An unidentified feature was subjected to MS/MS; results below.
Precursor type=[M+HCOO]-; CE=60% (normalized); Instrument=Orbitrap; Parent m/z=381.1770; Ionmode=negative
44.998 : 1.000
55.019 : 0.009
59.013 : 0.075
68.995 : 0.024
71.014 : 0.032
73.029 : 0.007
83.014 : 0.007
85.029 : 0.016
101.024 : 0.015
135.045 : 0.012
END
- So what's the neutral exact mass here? 336.1784
- Assignment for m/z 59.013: C2H3O2-
- Fragment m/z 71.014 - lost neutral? C13H26O8
- What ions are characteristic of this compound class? 59.013 = acetate or sugar cross-ring ion
- Neutral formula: C15H28O8
- Any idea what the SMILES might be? C=CC(CO)C(CCO)CCOC1OC(CO)C(O)C(O)C1O
